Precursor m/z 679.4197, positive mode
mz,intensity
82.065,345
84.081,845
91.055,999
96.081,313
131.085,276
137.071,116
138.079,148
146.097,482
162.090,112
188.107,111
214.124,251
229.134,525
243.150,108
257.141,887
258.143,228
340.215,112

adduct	[2M+H]+
formula	C19H25N5O
smiles	Cc1c(C(=O)N(Cc2ccccc2)C2CC2)nnn1C1CCNCC1
instrument	Bruker timsTOF Pro 2
collision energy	60 eV
ccs	266.0
